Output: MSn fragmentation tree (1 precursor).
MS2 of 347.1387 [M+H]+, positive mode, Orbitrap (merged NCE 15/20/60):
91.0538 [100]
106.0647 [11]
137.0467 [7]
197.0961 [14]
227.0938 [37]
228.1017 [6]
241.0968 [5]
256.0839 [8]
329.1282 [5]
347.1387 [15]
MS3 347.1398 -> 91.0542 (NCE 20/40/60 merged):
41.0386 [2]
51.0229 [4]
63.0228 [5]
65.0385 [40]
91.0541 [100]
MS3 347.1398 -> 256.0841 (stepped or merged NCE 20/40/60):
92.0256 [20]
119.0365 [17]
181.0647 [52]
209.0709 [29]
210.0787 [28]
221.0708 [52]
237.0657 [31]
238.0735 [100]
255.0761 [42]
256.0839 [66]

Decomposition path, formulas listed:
C21H19N2O3+ -(C14H12N2O3)-> C7H7+
C21H19N2O3+ -(C7H7)-> C14H12N2O3+
FORMULA: C21H18N2O3
SMILES: O=C(O)c1ccccc1NN=Cc1ccccc1OCc1ccccc1
